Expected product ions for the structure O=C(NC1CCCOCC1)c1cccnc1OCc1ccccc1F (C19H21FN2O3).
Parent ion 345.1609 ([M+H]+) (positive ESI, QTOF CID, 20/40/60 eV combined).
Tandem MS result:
dominant (> 30 %): 109.0455, 230.0623, 345.1614
intermediate (5–30 %): 81.0708, 83.0296, 229.0782, 247.0888
minor (≤ 5 %): 99.0812
